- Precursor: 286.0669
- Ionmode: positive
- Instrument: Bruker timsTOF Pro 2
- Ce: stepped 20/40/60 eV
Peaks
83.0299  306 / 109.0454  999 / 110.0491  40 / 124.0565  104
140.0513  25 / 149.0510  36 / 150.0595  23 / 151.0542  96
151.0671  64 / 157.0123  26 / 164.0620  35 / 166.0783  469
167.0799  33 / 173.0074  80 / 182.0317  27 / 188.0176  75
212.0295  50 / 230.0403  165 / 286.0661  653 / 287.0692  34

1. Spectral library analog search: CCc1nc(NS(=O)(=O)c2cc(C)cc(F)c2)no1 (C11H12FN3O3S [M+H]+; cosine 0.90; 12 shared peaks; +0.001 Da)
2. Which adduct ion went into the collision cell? [M+H]+
3. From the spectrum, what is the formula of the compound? C11H12FN3O3S
4. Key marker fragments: 109.0454 = fluorobenzyl
5. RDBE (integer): 7
6. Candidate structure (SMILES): CCc1nc(NS(=O)(=O)c2cccc(F)c2C)no1
